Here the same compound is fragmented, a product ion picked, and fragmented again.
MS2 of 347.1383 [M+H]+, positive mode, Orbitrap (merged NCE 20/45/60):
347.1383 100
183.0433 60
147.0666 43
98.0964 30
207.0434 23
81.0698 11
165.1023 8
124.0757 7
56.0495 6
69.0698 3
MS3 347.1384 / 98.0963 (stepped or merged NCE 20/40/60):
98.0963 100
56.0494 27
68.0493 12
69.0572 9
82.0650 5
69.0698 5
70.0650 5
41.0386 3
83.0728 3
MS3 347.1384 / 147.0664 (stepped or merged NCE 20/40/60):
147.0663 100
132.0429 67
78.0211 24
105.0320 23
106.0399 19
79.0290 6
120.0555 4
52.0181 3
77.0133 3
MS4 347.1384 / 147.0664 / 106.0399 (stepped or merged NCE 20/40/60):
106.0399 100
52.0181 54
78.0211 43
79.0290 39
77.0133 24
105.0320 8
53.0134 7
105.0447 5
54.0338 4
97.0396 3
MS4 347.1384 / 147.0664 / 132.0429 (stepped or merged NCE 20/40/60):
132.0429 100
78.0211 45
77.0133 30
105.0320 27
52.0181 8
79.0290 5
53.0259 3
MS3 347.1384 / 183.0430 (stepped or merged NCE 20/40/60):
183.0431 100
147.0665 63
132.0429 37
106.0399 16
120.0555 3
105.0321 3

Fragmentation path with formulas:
C16H20ClN6O+, minus C10H8ClN5O gives C6H12N+
C16H20ClN6O+, minus C9H13ClN2O gives C7H7N4+, minus C2H3N gives C5H4N3+
C16H20ClN6O+, minus C9H13ClN2O gives C7H7N4+, minus CH3 gives C6H4N4+
C16H20ClN6O+, minus C9H12N2O gives C7H8ClN4+
1. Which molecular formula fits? C16H19ClN6O
2. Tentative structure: CC1CCN(C(=O)CC#N)CC1N(C)c1nc(Cl)nc2[nH]ccc12
